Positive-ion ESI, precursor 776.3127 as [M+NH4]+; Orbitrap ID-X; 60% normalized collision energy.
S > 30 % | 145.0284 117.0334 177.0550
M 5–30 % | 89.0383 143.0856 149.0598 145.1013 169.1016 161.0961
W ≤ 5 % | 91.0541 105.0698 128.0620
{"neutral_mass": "758.2786", "precursor_ion": "C38H50NO16+", "formula": "C38H46O16", "smiles": "CC(=O)OC1C(OC(C)=O)CC(OC(=O)C=Cc2ccc(OC3OC(CO)C(O)C(O)C3O)c(OC)c2)C2CCC3C(=O)OC(c4ccoc4)CC3(C)C21"}
